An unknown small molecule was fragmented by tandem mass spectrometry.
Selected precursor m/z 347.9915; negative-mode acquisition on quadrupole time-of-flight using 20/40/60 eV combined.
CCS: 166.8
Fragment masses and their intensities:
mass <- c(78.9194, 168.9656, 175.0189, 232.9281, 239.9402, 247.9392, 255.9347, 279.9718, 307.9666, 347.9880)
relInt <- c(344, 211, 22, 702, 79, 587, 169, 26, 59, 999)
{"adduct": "[M-H]-", "neutral_mass": "348.9983", "precursor_ion": "C12H15BrNO4S-", "fragments": "168.9656 C7H6Br-, 78.9194 Br-", "diagnostic_ions": "78.9194 = bromide", "formula": "C12H16BrNO4S", "rdbe": "5", "groups": "carboxylic acid; sulfonamide; benzene ring; aryl bromide", "smiles": "Cc1cc(Br)ccc1S(=O)(=O)NC(C(=O)O)C(C)C"}
